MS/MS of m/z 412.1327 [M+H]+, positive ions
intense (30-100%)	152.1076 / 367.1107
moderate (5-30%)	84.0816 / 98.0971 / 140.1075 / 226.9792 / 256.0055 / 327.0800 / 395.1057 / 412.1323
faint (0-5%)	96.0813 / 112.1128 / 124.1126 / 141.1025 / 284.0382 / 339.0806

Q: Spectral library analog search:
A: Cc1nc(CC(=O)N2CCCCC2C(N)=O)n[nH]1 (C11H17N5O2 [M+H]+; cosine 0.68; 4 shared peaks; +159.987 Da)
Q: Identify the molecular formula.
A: C16H21F4N3O3S
Q: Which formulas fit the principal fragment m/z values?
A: 367.1107 C15H19F4N2O2S+, 140.1075 C8H14NO+, 98.0971 C6H12N+
Q: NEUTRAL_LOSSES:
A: CH3NO (formamide (or NH3 + CO)) to 367.1107
Q: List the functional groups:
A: amide, tertiary amine, sulfonamide, benzene ring, piperidine, trifluoromethyl, aryl fluoride
Q: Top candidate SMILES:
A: NC(=O)C1CCCN(CCCNS(=O)(=O)c2ccc(F)c(C(F)(F)F)c2)C1
Q: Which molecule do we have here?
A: 1-{3-[4-fluoro-3-(trifluoromethyl)benzenesulfonamido]propyl}piperidine-3-carboxamide
Q: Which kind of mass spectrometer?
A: Bruker timsTOF Pro 2
Q: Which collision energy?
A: 40 eV
Q: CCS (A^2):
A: 185.4
